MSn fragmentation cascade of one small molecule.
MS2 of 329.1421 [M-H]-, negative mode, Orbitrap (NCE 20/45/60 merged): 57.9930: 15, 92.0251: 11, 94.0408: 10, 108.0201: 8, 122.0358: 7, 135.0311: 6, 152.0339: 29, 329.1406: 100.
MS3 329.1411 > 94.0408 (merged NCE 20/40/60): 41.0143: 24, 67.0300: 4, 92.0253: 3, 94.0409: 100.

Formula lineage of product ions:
C17H18FN4O2- -(C13H14FNO2)-> C4H4N3-
Which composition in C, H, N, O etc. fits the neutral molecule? C17H19FN4O2. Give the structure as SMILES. O=C(NO)c1cnc(NC2(c3cccc(F)c3)CCCCC2)nc1.
